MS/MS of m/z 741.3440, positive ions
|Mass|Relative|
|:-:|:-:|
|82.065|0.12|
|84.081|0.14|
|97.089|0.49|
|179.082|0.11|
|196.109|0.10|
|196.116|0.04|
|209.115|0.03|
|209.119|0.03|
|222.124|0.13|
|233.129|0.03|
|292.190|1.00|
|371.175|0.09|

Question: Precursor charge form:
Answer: [2M+H]+
Question: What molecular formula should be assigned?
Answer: C16H26N4O4S
Question: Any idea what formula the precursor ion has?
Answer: C32H53N8O8S2+
Question: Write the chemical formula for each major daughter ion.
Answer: 222.124 C11H16N3O2+, 179.082 C9H11N2O2+, 97.089 C6H11N+, 84.081 C5H10N+, 82.065 C5H8N+
Question: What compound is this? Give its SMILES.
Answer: CC1Cc2c(C(=O)N3CCN(S(C)(=O)=O)CC3(C)C)n[nH]c2C(C)O1
Question: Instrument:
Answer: Bruker timsTOF Pro 2
Question: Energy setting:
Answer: 60 eV
Question: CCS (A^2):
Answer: 267.1
